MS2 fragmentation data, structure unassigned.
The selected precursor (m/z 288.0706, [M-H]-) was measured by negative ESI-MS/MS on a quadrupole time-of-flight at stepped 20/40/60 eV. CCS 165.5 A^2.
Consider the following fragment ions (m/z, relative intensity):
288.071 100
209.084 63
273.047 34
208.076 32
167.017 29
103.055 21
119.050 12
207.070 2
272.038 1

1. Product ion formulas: 273.047 C14H11NO3S-; 167.017 C8H7O2S-; 103.055 C8H7-
2. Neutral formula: C15H15NO3S
3. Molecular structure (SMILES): C=Cc1ccc(S(=O)(=O)Nc2ccccc2OC)cc1
